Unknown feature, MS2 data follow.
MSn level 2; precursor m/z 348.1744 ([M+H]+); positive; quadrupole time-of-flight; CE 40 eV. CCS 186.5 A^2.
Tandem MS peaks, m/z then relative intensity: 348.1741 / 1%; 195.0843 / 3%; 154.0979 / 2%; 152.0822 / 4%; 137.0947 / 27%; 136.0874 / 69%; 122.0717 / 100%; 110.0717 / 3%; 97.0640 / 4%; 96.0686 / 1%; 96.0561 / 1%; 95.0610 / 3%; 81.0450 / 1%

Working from [M+H]+: M = 348.1744 - 1.0073 = 347.1671 Da.
Formula: C18H25N3O2S, +1.1 ppm, RDBE 8 (one of 51 candidates at 10 ppm).
Annotated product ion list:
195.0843 C11H15OS+, loss of C7H11N3O
136.0874 C7H10N3+, loss of C11H16O2S
122.0717 C6H8N3+, loss of C12H18O2S
This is 3-[(5-tert-butyl-2-methylbenzenesulfonyl)methyl]-4-cyclopropyl-5-methyl-4H-1,2,4-triazole (C18H25N3O2S): n1(C2CC2)c(C)nnc1CS(=O)(=O)c1cc(C(C)(C)C)ccc1C
